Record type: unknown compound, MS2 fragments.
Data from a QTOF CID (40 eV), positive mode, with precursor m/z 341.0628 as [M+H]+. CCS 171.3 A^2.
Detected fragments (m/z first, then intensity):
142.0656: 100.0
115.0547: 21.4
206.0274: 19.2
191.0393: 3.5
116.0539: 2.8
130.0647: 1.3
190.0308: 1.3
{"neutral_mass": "340.0551", "precursor_ion": "C14H17N2O4S2+", "fragments": "206.0274 C10H8NO2S+, 142.0656 C10H8N+", "formula": "C14H16N2O4S2", "rdbe": "8", "groups": "sulfonamide; benzene ring; pyridine", "smiles": "Cc1cnc2c(S(=O)(=O)NC3CCS(=O)(=O)C3)cccc2c1", "name": "N-(1,1-dioxo-1lambda6-thiolan-3-yl)-3-methylquinoline-8-sulfonamide"}
